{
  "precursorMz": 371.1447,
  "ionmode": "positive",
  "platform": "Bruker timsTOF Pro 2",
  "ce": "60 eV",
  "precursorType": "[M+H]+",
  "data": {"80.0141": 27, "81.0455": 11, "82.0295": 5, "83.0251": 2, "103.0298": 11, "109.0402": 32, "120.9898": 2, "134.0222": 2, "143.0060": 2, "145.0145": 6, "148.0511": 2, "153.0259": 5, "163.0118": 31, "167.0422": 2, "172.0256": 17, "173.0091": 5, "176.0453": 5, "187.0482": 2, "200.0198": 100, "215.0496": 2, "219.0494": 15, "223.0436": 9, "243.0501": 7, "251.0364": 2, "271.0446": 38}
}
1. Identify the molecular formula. C15H17F3N6O2
2. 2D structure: COc1ccc(-n2ncc(C(=O)N3CCCNCC3)c2C(F)(F)F)nn1
